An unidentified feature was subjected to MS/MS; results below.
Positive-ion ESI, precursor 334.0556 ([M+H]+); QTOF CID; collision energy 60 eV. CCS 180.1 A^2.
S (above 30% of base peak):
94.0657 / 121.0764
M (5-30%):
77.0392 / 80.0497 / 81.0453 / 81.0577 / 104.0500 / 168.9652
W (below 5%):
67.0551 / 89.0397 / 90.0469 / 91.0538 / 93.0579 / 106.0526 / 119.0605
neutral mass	333.0477
precursor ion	C15H17BrN3O+
formula	C15H16BrN3O
groups	amide; benzene ring; pyrazole; aryl bromide
smiles	Cc1cc(Br)cc(C(=O)NC2CCc3cn[nH]c3C2)c1
